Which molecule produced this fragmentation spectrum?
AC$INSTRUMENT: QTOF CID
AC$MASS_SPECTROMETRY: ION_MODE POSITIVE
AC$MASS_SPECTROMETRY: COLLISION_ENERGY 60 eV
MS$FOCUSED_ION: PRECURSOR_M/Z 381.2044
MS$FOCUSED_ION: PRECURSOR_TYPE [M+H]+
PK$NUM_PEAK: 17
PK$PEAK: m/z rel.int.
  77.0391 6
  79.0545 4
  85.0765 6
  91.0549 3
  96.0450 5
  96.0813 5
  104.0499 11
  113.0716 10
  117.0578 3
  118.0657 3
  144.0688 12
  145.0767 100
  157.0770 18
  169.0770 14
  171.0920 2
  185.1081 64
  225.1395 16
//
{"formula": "C20H24N6O2", "smiles": "Cn1nncc1CC(=O)NC1CC(Cn2ccnc2-c2ccccc2)CC1O"}
